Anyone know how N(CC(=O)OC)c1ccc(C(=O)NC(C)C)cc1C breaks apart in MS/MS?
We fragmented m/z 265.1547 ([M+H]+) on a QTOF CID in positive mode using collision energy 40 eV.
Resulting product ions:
91.054:199[C7H7+] 107.073:104[C7H9N+] 117.057:120[C8H7N+] 118.065:305[C8H8N+] 120.081:999[C8H10N+] 146.061:876[C9H8NO+] 163.087:150[C9H11N2O+] 206.082:549[C11H12NO3+]
